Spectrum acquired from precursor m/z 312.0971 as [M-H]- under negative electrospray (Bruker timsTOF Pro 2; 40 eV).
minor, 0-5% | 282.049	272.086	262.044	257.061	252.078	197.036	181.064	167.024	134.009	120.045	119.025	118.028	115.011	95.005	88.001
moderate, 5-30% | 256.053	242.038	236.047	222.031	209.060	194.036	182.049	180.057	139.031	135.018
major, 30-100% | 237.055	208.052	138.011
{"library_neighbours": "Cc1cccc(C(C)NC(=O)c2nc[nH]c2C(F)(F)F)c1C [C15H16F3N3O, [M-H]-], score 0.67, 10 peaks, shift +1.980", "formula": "C14H14F3N3O2", "smiles": "O(C)c1ccc(C(C)NC(=O)c2nc[nH]c2C(F)(F)F)cc1"}
